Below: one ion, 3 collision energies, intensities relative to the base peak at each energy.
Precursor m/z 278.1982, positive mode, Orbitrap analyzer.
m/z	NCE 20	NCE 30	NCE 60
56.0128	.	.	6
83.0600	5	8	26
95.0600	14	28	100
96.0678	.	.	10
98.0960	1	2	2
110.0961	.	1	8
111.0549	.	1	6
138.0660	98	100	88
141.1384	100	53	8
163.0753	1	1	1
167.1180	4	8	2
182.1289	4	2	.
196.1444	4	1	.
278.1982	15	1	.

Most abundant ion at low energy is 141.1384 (C8H17N2+); at high energy it is 95.0600 (C5H7N2+).
{"adduct": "[M+H]+", "fragments": "141.1384 C8H17N2+, 138.0660 C6H8N3O+, 96.0678 C5H8N2+, 95.0600 C5H7N2+, 83.0600 C4H7N2+", "formula": "C14H23N5O", "smiles": "Cn1cncc1CNC(=O)N1CCCC2CN(C)CC21"}
